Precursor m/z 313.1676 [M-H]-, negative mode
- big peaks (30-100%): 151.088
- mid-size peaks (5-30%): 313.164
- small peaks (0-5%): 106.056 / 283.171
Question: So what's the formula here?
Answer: C17H22N4O2
Question: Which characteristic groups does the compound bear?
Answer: amide; pyridine; pyrazole
Question: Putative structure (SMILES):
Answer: c1[nH]ncc1C1OCCCC1C(=O)NCc1cnc(C)cc1C
Question: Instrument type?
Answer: Bruker timsTOF Pro 2
Question: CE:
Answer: 20 eV
Question: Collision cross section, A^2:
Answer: 178.4
